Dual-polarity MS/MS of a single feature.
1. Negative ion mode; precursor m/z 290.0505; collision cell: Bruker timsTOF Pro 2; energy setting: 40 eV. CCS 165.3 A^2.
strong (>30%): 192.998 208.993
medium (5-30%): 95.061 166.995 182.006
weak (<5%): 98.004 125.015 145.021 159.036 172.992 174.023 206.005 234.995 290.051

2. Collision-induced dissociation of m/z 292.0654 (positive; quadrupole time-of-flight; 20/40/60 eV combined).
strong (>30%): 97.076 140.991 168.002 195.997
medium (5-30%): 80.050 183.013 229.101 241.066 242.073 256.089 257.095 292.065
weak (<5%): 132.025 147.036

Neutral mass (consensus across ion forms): 291.0578 from 290.0505 as [M-H]-; 291.0581 from 292.0654 as [M+H]+
- Elemental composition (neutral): C14H11ClFN3O
- Annotate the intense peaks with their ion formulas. from the [M-H]- precursor, 234.995 C10H3ClFN3O-; 166.995 C8H3ClFN-; 95.061 C5H7N2-
- Candidate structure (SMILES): Fc1ccc2[nH]c(-c3nc(CC4CC4)no3)c(Cl)c2c1
